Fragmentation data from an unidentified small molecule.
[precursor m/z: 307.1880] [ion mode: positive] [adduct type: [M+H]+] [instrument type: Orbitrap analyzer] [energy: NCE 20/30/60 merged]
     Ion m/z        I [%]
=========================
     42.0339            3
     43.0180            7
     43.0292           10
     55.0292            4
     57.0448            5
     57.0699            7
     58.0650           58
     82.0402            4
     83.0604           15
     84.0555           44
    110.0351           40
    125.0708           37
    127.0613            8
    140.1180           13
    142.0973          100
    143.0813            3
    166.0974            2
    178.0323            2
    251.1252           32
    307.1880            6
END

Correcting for [M+H]+, the parent compound comes out at 307.1880 - 1.0073 = 306.1807 Da.
How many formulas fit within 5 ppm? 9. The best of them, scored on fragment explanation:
C14H22N6O2 +1.0 ppm, 100%
C11H23FN6O3 -2.8 ppm, 81%
C9H23ClN10 +3.8 ppm, 60%
C12H27N4O3P -4.4 ppm, 81%
C13H27ClN4O2 -5.0 ppm, 68%
Note: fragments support C14H22N6O2 best. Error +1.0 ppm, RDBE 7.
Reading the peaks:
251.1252 C10H15N6O2+, loss of butene (C4H8)
142.0973 C6H12N3O+, loss of C8H11N3O
125.0708 C6H9N2O+, loss of C8H14N4O
110.0351 C4H4N3O+, loss of C10H19N3O
84.0555 C3H6N3+, loss of C11H17N3O2
83.0604 C4H7N2+, loss of C10H16N4O2
58.0650 C3H8N+, loss of C11H15N5O2
Product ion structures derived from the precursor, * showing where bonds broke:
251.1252 *n1cc(NC(=O)NC(C)(C)c2noc(C)n2)cn1
142.0973 *NC(C)(C)c1noc(C)n1
125.0708 *C(C)(C)c1noc(C)n1
110.0351 *C(=O)Nc1cnn(*)c1
Answer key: 1-(1-tert-butyl-1H-pyrazol-4-yl)-3-[2-(5-methyl-1,2,4-oxadiazol-3-yl)propan-2-yl]urea (C14H22N6O2); SMILES Cc1nc(C(C)(C)NC(=O)Nc2cnn(C(C)(C)C)c2)no1
